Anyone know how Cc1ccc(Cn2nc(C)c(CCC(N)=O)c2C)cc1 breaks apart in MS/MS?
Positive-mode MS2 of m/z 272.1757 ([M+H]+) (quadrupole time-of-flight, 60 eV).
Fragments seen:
|ProductMz|Rel. Int.|ion|
|:---|:---|:---|
|109.0764|2|C6H9N2+|
|105.0701|100|C8H9+|
|103.0546|35|C8H7+|
|79.0544|40|C6H7+|
|77.0387|53|C6H5+|
